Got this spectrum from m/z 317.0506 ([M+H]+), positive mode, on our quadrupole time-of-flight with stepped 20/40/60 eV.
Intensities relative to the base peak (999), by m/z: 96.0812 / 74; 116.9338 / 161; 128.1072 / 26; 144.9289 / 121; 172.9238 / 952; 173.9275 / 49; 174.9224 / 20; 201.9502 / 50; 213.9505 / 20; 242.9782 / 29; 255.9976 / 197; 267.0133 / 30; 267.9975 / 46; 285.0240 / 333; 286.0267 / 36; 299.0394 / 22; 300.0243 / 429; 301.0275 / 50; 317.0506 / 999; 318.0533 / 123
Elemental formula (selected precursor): C12H18BrN2O3+. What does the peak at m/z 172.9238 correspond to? C5H2BrO2+. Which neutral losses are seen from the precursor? H3N (ammonia) to 300.0243, CH4O (methanol) to 285.0240. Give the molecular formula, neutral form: C12H17BrN2O3. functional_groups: amide, methoxy, primary amine, piperidine, furan, aryl bromide. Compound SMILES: N1(C(=O)c2coc(Br)c2)CCC(OC)CC1CN.
